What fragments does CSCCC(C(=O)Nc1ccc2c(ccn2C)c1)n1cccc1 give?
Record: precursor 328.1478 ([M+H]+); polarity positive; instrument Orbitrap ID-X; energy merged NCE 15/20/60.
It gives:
(61.0104, 45)
(79.0538, 5)
(106.0649, 96)
(147.0915, 5)
(154.0684, 100)
(157.0756, 4)
(172.0629, 3)
(185.0707, 42)
(198.0785, 4)
(213.1022, 8)
(280.1447, 47)
(328.1475, 12)
